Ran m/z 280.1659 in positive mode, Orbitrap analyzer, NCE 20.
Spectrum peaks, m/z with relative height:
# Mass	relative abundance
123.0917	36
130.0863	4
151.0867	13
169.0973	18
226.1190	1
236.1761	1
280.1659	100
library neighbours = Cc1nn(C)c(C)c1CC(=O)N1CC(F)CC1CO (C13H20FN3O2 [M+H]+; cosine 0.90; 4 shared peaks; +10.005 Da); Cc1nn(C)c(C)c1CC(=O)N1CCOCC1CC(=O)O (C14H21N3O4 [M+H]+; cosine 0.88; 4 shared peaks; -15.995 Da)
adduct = [M+H]+
candidate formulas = C14H21N3O3 (+1.2 ppm), C12H23F2N3S (+2.0 ppm), C9H22ClN7O (+4.3 ppm), C12H26NO4P (-4.7 ppm), C8H22N7O2P (+4.9 ppm); 6 CHNOPSFCl formulas within 5 ppm
formula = C14H21N3O3
precursor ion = C14H22N3O3+
rdbe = 6
groups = carboxylic acid, amide, pyrazole
name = 2-[N-(cyclopropylmethyl)-2-(1,3,5-trimethyl-1H-pyrazol-4-yl)acetamido]acetic acid
smiles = Cc1nn(C)c(C)c1CC(=O)N(CC(=O)O)CC1CC1
